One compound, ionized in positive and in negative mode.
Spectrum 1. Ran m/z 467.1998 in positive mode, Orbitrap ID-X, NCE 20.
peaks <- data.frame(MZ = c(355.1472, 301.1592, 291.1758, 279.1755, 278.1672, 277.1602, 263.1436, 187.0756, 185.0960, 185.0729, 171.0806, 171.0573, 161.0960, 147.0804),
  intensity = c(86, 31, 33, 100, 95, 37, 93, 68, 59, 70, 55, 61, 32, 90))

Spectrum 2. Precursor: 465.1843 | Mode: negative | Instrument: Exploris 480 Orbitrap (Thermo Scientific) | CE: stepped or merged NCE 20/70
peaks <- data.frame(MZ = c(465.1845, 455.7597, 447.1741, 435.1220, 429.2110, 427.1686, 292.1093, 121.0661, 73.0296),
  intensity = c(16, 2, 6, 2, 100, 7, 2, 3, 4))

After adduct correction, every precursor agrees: 466.1925 from 467.1998 as [M+H]+, 466.1916 from 465.1843 as [M-H]-.
1. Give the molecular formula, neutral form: C25H32ClFO5
2. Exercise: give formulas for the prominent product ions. from the [M+H]+ precursor, 355.1472 C19H25ClFO3+; 279.1755 C17H24FO2+; 278.1672 C17H23FO2+; 185.0729 C10H14ClO+; 147.0804 C10H11O+
3. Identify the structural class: Pregnane steroids
4. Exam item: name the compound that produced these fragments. Clobetasol propionate
5. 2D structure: CCC(=O)OC1(C(=O)CCl)C(C)CC2C3CCC4=CC(=O)C=CC4(C)C3(F)C(O)CC21C
